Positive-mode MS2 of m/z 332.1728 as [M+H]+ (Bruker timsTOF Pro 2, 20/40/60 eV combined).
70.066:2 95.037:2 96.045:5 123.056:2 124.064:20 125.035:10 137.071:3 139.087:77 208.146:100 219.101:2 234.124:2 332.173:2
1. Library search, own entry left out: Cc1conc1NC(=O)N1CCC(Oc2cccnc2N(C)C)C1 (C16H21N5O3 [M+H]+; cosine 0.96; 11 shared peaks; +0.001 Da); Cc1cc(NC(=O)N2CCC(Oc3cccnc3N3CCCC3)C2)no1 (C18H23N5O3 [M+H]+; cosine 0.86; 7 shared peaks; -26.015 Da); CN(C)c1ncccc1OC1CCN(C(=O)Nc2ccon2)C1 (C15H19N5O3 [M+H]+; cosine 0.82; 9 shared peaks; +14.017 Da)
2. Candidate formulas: C11H24F3N5OS (+0.5 ppm), C16H21N5O3 (+3.3 ppm), C13H25N5O3S (-6.9 ppm); 35 CHNOPSFCl formulas within 10 ppm
3. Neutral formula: C16H21N5O3
4. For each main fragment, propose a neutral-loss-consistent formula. 208.146 C11H18N3O+; 139.087 C7H11N2O+; 125.035 C5H5N2O2+
5. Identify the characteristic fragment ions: 70.066 = pyrrolinium (proline/pyrrolidine immonium)
6. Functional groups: urea; pyridine; pyrrolidine
7. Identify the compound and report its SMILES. Cc1cc(NC(=O)N2CCC(Oc3cccnc3N(C)C)C2)no1
